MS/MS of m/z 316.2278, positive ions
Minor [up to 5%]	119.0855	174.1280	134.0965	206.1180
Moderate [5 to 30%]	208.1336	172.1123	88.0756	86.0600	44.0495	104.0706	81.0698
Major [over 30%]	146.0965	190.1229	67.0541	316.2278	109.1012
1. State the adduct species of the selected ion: [M+H]+
2. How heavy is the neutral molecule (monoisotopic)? 315.2198
3. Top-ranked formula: C20H29NO2
4. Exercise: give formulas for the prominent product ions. 190.1229 C12H16NO+, 146.0965 C10H12N+, 67.0541 C5H7+
5. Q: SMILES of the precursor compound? OC(COCC1CC2CCC1C2)CN1CCc2ccccc2C1
6. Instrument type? Orbitrap ID-X
7. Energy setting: NCE 45
